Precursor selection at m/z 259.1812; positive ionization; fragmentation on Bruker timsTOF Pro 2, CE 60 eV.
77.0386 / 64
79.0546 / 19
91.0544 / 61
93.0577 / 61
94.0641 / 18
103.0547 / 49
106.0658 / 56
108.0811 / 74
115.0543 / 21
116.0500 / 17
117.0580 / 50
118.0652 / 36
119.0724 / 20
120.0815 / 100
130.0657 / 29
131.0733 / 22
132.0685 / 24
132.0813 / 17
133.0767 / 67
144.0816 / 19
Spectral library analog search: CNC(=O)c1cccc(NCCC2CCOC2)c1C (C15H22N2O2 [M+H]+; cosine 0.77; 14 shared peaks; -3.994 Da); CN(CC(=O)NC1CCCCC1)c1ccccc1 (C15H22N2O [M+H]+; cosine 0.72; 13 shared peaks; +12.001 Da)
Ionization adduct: [M+H]+
Calculate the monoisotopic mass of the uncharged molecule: 258.1732
Formula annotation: C16H22N2O
Identify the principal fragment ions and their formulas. 133.0767 C8H9N2+; 120.0815 C8H10N+; 117.0580 C8H7N+; 106.0658 C7H8N+; 103.0547 C8H7+; 93.0577 C6H7N+; 91.0544 C7H7+; 77.0386 C6H5+
Assigned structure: CCCN1Cc2cccc(NC(=O)C3CCC3)c2C1
